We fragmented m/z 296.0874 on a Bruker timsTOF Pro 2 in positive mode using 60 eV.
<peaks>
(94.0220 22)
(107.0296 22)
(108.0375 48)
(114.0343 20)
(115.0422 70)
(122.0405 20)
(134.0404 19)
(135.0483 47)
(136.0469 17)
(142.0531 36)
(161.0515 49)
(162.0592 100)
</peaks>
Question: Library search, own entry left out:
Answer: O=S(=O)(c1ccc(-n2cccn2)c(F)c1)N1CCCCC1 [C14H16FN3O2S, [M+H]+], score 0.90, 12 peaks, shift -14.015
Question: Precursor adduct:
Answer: [M+H]+
Question: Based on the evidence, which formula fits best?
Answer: C13H14FN3O2S
Question: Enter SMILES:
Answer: CC1(NS(=O)(=O)c2ccc(-n3cccn3)c(F)c2)CC1
